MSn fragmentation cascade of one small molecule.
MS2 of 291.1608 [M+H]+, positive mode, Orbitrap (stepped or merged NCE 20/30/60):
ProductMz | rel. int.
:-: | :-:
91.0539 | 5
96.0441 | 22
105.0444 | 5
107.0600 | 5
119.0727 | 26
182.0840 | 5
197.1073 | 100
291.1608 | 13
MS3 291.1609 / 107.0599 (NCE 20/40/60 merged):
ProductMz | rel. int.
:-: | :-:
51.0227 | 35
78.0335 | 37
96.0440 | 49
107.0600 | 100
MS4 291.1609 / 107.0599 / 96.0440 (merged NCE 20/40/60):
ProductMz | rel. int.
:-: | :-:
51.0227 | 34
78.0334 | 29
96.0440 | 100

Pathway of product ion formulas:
C18H19N4+, minus C12H12N2 gives C6H7N2+
formula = C18H18N4
smiles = c1ccc(NCc2ccc(CNc3ccccn3)cc2)nc1
